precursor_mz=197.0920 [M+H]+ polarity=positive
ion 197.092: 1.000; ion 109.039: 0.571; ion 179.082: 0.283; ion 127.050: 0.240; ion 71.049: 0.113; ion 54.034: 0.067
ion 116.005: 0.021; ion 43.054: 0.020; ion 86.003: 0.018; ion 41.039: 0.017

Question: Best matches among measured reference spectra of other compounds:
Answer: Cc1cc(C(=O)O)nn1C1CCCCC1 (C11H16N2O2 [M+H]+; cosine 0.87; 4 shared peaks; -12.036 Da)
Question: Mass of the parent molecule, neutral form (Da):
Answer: 196.0848
Question: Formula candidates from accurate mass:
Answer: C9H12N2O3 (-0.4 ppm), C7H14F2N2S (+0.8 ppm)
Question: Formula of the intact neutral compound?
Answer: C9H12N2O3
Question: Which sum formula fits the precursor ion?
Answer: C9H13N2O3+
Question: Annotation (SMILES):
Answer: Cn1nc(C(=O)O)cc1C1CCCO1
Question: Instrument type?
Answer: Orbitrap ID-X
Question: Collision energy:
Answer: merged NCE 20/45/60
